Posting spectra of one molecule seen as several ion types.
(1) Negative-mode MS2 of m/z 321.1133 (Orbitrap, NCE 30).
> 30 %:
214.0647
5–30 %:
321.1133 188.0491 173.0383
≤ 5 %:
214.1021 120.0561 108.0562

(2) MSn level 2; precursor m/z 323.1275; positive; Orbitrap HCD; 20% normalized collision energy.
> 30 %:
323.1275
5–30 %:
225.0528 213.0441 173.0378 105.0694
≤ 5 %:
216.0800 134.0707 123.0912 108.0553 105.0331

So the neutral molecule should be 322.1206 from 321.1133 as [M-H]-, 322.1202 from 323.1275 as [M+H]+.
Which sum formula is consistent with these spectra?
C13H18N6O2S
Exercise: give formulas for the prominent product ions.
from the [M-H]- precursor, 214.0647 C8H12N3O2S-; 188.0491 C6H10N3O2S-; 173.0383 C6H9N2O2S-; 120.0561 C6H6N3-
Suggested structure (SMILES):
Cc1nn(C)c(C)c1S(=O)(=O)NC1CN(c2cnccn2)C1
